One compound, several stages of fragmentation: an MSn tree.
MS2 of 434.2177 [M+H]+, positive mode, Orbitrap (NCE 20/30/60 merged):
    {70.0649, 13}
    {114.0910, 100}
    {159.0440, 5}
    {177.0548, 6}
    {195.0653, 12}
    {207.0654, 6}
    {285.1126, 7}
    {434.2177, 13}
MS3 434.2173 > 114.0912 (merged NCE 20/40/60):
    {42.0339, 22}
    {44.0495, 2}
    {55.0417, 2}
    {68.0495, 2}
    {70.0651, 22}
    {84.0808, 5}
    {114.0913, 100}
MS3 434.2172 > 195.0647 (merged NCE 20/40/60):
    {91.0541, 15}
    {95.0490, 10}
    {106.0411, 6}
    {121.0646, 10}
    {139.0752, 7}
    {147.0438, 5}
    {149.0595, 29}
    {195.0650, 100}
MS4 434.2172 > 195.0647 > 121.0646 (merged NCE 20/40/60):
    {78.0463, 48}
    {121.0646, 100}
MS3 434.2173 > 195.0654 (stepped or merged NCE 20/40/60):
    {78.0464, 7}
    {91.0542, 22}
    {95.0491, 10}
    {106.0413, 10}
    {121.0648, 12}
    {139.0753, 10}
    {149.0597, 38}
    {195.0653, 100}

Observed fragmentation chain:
C23H32NO7+ -(C17H20O6)-> C6H12NO+
C23H32NO7+ -(C13H21NO3)-> C10H11O4+ -(C2H2O3)-> C8H9O+
1. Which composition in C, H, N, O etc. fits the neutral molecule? C23H31NO7
2. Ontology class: Organoheterocyclic compounds > Isocoumarans > Isobenzofuranones
3. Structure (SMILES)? c12c(O)c(CC=C(C)CCC(=O)OCCN3CCOCC3)c(OC)c(C)c1COC2=O
4. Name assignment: mycophenolate mofetil
